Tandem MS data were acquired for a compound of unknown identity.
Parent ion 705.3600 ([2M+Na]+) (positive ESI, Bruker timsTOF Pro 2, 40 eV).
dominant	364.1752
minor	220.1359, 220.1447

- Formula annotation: C18H23N5O2
- Structure, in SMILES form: c12ccccc1[nH]nc2C(=O)N1CC(CNC(=O)C2CCCN2C)C1
